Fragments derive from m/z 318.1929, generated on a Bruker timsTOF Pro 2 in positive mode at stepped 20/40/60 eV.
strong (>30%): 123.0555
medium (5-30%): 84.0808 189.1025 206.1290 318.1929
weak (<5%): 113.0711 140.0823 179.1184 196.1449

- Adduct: [M+H]+
- Neutral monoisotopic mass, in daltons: 317.1852
- State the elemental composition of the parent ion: C16H24N5O2+
- Assign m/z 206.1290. C11H16N3O+
- Going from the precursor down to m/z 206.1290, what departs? C5H8N2O
- Neutral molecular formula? C16H23N5O2
- Exam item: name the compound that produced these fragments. N-[(1S,2R)-2-[(1-ethyl-1H-pyrazol-4-yl)oxy]cyclopentyl]-4,5-dimethyl-1H-pyrazole-3-carboxamide
- Which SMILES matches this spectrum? n1cc(OC2CCCC2NC(=O)c2n[nH]c(C)c2C)cn1CC
